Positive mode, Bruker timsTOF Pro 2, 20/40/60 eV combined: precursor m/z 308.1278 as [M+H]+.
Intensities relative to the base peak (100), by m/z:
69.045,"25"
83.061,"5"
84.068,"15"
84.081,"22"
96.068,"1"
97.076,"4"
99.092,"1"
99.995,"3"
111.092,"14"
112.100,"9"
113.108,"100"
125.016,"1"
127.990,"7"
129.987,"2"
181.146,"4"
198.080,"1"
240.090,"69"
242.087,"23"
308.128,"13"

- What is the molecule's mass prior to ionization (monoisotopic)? 307.1200
- Major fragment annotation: 240.090 C11H15ClN3O+, 113.108 C6H13N2+, 84.081 C5H10N+, 84.068 C4H8N2+, 69.045 C3H5N2+
- Peak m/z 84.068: C4H8N2+
- What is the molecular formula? C14H18ClN5O
- From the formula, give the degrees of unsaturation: 8
- Output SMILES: C(=O)(c1cc(Cl)c[nH]1)N1CCN(CC)C(c2ncc[nH]2)C1
